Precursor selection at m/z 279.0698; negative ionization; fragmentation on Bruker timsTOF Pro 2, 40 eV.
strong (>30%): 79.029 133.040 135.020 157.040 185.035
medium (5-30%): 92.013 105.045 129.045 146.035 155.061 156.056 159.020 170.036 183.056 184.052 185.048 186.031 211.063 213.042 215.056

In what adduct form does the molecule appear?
[M-H]-
To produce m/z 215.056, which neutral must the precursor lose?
C2H2F2
Top-ranked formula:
C12H10F2N4O2
Rings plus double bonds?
9
Moieties:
amide, pyridine
Annotated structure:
O=C(Nc1cccc(OCC(F)F)n1)c1ccnnc1
